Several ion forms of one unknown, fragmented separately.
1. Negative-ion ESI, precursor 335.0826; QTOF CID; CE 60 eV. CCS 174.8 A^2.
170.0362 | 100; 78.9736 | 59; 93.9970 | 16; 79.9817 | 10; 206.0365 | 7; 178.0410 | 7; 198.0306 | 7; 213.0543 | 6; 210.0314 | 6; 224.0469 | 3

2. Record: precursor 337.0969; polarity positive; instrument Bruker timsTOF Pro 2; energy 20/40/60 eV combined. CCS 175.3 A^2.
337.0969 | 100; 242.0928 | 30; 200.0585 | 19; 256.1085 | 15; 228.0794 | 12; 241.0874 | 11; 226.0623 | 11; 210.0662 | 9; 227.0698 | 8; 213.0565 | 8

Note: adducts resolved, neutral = 336.0899 from 335.0826 as [M-H]-; 336.0896 from 337.0969 as [M+H]+.
Suggest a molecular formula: C14H16N4O4S
For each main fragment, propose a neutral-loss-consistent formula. from the [M-H]- precursor, 206.0365 C12H4N3O-, 178.0410 C11H4N3-, 93.9970 CH4NO2S-, 79.9817 H2NO2S-, 78.9736 HNO2S-
Top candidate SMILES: N(CCS(N)(=O)=O)c1c(C#N)cnc2c(OC)cc(OC)cc12
